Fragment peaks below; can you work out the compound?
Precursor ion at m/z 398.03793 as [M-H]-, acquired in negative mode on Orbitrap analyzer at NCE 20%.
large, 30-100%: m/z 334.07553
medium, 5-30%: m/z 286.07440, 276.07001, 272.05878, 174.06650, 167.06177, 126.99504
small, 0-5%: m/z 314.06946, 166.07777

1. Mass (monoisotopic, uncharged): 399.0456
2. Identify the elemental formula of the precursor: C16H14ClFN3O4S-
3. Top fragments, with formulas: 334.07553 C16H14ClFN3O2-; 314.06946 C16H13ClN3O2-; 286.07440 C15H13ClN3O-; 174.06650 C9H8N3O-
4. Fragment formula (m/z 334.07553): C16H14ClFN3O2-
5. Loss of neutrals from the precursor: O2S (sulfur dioxide) to 334.07553
6. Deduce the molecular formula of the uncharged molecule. C16H15ClFN3O4S
7. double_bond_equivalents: 10
8. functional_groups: amide, aniline nitrogen, sulfonamide, benzene ring, aryl fluoride, aryl chloride
9. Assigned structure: CN1c2cc(F)c(NC(=O)COc3ccc(Cl)cc3)cc2N(C)S1(=O)=O
